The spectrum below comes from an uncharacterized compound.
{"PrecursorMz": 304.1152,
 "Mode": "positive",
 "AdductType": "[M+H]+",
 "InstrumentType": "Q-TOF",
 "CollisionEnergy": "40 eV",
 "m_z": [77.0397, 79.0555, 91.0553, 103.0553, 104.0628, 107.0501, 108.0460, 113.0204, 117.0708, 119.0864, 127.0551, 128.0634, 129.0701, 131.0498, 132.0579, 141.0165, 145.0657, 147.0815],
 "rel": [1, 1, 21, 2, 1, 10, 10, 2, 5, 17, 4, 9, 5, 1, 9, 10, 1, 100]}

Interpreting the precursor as [M+H]+ gives M = 304.1152 - 1.0073, i.e. 303.1079 Da.
Taking C17H15F2NO2 from the 40 candidates at 10 ppm (+2.8 ppm error, RDBE 10).
Interpretation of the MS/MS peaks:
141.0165 C7H3F2O+, loss of C10H13NO
129.0701 C10H9+, loss of C7H7F2NO2
What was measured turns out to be Fc1c(F)cccc1C(=O)NCCc1ccc2c(c1)CCO2, i.e. C17H15F2NO2.
